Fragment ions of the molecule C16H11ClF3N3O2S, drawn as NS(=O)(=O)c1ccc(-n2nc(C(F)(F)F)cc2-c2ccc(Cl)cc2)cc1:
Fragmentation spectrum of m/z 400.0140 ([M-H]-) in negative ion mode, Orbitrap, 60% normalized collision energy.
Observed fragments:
|| m/z || intensité [%] ||
|| 61.9701 || 8 ||
|| 68.9952 || 100 ||
|| 77.9650 || 19 ||
|| 79.9806 || 17 ||
|| 87.9999 || 13 ||
|| 139.0294 || 18 ||
|| 159.0356 || 40 ||
|| 179.0419 || 20 ||
|| 225.0500 || 7 ||
|| 241.0406 || 7 ||
|| 245.0085 || 33 ||
|| 267.0554 || 25 ||
|| 269.0281 || 14 ||
|| 276.0320 || 12 ||
|| 296.0381 || 29 ||
